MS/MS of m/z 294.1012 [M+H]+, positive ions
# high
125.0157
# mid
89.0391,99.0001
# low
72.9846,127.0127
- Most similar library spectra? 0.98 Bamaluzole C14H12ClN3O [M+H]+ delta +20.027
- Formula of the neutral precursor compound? C14H16ClN3O2
- Exercise: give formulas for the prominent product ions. 125.0157 C7H6Cl+, 89.0391 C7H5+
- Diagnostic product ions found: 125.0157 = chlorobenzyl
- Give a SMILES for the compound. O=C1NCC2CN(Cc3ccc(Cl)cc3)CCN2C1=O
- MS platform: Bruker timsTOF Pro 2
- Which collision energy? 60 eV
- Collision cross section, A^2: 173.9
